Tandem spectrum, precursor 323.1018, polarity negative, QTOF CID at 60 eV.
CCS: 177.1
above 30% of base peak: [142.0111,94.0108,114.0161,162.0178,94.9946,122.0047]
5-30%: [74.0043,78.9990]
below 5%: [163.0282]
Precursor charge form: [M-H]-. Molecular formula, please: C16H15F3N2O2. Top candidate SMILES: CCc1ccccc1CNC(=O)c1ccc(C(F)(F)F)c(=O)[nH]1.
